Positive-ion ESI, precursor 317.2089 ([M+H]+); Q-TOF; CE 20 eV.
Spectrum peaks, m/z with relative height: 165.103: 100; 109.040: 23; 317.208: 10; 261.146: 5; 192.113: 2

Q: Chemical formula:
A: C16H24N6O
Q: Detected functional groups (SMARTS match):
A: amide; piperidine; pyrazole
Q: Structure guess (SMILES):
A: Cc1nn(C(C)(C)C)cc1C(=O)N1CCCC(n2ccnn2)C1
Q: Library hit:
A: 1-(1-tert-butyl-3-methyl-1H-pyrazole-4-carbonyl)-3-(1H-1,2,3-triazol-1-yl)piperidine
